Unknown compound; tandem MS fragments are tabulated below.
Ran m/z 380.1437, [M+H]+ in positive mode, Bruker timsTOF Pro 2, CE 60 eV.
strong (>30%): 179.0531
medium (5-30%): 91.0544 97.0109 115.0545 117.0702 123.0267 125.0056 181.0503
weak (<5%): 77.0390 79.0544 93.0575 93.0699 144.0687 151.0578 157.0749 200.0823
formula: C21H21N3O2S
smiles: Cc1cc(Oc2ncccn2)ccc1NC(=O)c1cc2c(s1)CCCCC2
name: N-[2-methyl-4-(pyrimidin-2-yloxy)phenyl]-4H,5H,6H,7H,8H-cyclohepta[b]thiophene-2-carboxamide
